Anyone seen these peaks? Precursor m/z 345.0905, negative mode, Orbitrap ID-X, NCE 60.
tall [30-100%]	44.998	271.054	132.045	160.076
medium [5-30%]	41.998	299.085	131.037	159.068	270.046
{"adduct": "[M+HCOO]-", "candidate_formulas": "C13H20ClF3S (-1.1 ppm), C16H16N2O2S (-3.2 ppm), C10H15F3N2O5 (-3.4 ppm), C8H18ClFN6OS (-4.1 ppm); 25 CHNOPSFCl formulas within 5 ppm", "formula": "C16H16N2O2S", "rdbe": "10", "smiles": "CCN1C(=O)Cc2cc(C(=O)NCc3cccs3)ccc21", "name": "1-ETHYL-2-OXO-N-[(THIOPHEN-2-YL)METHYL]-2,3-DIHYDRO-1H-INDOLE-5-CARBOXAMIDE"}
